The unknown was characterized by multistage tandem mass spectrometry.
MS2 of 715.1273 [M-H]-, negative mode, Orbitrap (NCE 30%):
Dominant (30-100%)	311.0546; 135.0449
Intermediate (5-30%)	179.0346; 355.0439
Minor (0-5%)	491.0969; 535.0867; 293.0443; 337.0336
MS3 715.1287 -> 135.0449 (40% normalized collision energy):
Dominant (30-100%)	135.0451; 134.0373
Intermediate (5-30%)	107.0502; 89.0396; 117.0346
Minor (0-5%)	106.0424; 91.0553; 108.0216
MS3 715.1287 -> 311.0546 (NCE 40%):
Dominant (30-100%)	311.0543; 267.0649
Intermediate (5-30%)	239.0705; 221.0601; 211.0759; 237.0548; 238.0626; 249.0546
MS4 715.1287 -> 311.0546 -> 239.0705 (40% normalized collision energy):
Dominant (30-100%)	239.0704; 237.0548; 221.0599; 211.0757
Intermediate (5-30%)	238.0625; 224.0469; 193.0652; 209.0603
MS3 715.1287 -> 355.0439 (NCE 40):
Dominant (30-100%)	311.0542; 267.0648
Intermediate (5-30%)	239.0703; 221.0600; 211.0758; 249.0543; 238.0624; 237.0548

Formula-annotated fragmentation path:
C36H27O16- -(C28H20O14)-> C8H7O2-
C36H27O16- -(C19H16O10)-> C17H11O6- -(C2O3)-> C15H11O3-
C36H27O16- -(C18H16O8)-> C18H11O8-
Q: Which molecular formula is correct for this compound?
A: C36H28O16
Q: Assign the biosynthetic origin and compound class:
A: Shikimates and Phenylpropanoids; Lignans; Neolignans
Q: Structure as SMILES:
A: o1c(-c2ccc(O)c(O)c2)c(C(=O)OC(Cc2ccc(O)c(O)c2)C(=O)O)c2cc(C=CC(=O)OC(Cc3ccc(O)c(O)c3)C(=O)O)cc(O)c12
Q: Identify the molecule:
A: Schizotenuin A
